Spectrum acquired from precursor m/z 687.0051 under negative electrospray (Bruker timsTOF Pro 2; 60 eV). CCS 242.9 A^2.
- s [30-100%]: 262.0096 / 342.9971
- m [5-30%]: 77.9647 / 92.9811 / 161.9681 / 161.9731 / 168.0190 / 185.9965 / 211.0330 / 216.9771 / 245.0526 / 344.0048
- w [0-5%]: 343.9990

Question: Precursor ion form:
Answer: [2M-H]-
Question: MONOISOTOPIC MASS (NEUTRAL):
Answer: 344.0056
Question: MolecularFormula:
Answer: C13H13ClN2O3S2
Question: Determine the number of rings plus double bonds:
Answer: 8
Question: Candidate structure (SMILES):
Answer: Cc1c(Cl)cccc1C(=O)NCc1ccc(S(N)(=O)=O)s1
